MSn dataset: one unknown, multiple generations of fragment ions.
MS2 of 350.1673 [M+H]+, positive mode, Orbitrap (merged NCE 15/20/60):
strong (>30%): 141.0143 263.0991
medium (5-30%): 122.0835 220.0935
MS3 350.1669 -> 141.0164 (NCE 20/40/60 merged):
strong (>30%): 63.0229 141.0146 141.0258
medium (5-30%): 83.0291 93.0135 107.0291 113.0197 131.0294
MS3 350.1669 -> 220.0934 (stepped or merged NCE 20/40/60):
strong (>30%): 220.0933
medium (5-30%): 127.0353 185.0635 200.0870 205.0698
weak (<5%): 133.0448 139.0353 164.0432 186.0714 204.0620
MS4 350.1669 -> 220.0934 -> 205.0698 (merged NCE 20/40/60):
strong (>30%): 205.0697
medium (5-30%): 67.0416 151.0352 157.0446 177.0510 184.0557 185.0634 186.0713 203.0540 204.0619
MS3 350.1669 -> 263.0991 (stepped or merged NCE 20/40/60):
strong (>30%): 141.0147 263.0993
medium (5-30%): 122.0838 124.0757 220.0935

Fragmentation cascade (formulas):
C18H22F2N3O2+ -(C4H9NO)-> C14H13F2N2O+
formula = C18H21F2N3O2
smiles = Cn1cccc1C(CNC(=O)c1c(F)cccc1F)N1CCOCC1
